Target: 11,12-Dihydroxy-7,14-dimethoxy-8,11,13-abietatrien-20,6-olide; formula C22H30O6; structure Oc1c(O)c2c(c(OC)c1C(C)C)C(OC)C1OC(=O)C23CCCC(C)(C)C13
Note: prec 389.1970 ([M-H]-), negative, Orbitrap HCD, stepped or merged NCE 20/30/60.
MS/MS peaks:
215.1069 29 C14H15O2-
239.1070 17 C16H15O2-
283.1326 29 C18H19O3-
298.1557 33 C19H22O3-
299.1637 24 C19H23O3-
313.1795 45 C20H25O3-
374.1718 49 C21H26O6-
389.1952 100 C22H29O6-
